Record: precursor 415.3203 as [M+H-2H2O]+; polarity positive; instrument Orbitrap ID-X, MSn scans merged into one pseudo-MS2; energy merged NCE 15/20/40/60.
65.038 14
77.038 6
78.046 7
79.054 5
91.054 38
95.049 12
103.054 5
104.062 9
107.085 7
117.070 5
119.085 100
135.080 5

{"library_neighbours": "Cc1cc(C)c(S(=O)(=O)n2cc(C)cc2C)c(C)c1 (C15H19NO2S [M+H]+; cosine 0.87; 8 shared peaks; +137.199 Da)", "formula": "C27H46O5", "fragments": "119.085 C9H11+; 107.085 C8H11+; 104.062 C8H8+; 95.049 C6H7O+; 91.054 C7H7+; 78.046 C6H6+; 77.038 C6H5+; 65.038 C5H5+", "smiles": "C(C)(CC(C)C1CCC2C3C(O)C(CC)C4CC(O)CCC4(C)C3CC(O)C12C)C(=O)O"}
